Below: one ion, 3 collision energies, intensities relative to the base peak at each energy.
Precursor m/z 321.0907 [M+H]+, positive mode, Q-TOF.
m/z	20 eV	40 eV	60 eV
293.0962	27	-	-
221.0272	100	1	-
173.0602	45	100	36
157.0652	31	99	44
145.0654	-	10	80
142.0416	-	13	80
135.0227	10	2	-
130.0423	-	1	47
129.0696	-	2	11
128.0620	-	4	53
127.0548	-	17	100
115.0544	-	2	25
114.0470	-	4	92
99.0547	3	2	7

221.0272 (C11H9O3S+) is most intense at low collision energy but is overtaken by 127.0548 (C10H7+) at high collision energy.
{"fragments": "293.0962 C14H17N2O3S+; 221.0272 C11H9O3S+; 157.0652 C11H9O+; 145.0654 C10H9O+; 142.0416 C10H6O+; 129.0696 C10H9+; 128.0620 C10H8+; 127.0548 C10H7+", "formula": "C15H16N2O4S", "smiles": "COc1ccc(S(=O)(=O)N2CCNC(=O)C2)c2ccccc12"}
